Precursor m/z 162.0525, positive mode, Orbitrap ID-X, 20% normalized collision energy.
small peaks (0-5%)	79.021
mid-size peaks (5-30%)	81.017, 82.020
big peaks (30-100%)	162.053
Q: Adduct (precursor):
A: [M+Na]+
Q: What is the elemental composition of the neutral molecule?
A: C7H9NO2
Q: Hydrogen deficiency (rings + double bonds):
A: 4
Q: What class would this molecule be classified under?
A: Pyrrolizidinones
Q: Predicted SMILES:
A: O=C1CCC2CCC(=O)N12
Q: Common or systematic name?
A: Rolziracetam
